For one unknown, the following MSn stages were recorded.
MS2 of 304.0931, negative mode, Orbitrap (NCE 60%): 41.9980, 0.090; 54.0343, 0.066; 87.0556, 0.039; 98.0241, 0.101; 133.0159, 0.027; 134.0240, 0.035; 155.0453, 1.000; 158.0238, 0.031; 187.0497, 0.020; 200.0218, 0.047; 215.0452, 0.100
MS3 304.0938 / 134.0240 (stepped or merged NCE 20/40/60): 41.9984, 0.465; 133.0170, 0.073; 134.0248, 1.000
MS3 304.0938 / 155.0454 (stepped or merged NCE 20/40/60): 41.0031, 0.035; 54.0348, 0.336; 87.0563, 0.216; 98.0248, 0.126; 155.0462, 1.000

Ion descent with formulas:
C14H14N3O5-, minus C7H10N2O3 gives C7H4NO2-
C14H14N3O5-, minus C8H7NO2 gives C6H7N2O3-
- Which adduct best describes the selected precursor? [M-H]-
- Elemental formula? C14H15N3O5
- Which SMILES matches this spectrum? COC(=O)Nc1cccc(Oc2cc(=O)n(C)c(=O)n2C)c1
